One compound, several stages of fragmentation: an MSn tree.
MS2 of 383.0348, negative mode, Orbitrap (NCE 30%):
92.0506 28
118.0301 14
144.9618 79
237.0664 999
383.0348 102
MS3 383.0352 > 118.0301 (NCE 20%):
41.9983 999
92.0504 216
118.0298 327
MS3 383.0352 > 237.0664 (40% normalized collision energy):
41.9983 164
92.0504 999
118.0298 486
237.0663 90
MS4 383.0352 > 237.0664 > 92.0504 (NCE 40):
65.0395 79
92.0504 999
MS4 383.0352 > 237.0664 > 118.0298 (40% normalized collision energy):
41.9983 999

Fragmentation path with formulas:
C20H13Cl2N2O2- -(C13H9Cl2NO)-> C7H4NO-
C20H13Cl2N2O2- -(C6H4Cl2)-> C14H9N2O2- -(C8H3NO2)-> C6H6N-
C20H13Cl2N2O2- -(C6H4Cl2)-> C14H9N2O2- -(C7H5NO)-> C7H4NO-
Question: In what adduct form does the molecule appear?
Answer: [M-H]-
Question: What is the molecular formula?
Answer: C20H14Cl2N2O2
Question: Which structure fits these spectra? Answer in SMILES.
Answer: O=C(Nc1ccccc1)c1ccc(NC(=O)c2ccc(Cl)cc2Cl)cc1
